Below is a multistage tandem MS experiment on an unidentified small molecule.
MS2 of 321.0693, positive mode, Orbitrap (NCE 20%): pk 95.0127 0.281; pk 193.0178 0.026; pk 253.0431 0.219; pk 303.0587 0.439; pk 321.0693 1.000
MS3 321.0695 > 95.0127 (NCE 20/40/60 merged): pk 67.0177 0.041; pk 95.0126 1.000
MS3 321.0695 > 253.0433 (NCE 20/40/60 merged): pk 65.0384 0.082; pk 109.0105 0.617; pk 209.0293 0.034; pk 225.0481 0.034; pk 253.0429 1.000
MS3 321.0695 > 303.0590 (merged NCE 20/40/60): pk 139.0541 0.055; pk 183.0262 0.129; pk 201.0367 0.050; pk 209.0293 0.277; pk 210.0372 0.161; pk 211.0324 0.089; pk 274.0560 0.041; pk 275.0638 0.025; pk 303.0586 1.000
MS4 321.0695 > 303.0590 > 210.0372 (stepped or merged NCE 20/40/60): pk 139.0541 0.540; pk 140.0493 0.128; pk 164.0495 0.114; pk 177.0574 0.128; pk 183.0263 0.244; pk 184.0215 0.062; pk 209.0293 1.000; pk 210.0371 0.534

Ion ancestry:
C18H13N2O2S+ -(C13H10N2S)-> C5H3O2+
C18H13N2O2S+ -(C4H4O)-> C14H9N2OS+
C18H13N2O2S+ -(H2O)-> C18H11N2OS+ -(C5H3NO)-> C13H8NS+
Which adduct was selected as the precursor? [M+H]+. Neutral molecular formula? C18H12N2O2S. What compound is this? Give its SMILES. O=C(Nc1ccccc1-c1nc2ccccc2s1)c1ccco1.
